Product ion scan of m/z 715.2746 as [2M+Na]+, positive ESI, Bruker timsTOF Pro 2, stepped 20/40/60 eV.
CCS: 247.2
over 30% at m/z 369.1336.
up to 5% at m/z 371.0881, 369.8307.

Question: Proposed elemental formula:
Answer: C20H18N4O2
